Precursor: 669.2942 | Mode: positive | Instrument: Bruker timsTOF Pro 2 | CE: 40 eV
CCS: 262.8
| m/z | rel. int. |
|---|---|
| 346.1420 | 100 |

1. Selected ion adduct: [2M+Na]+
2. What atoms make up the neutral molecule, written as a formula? C20H21NO3
3. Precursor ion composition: C40H42N2NaO6+
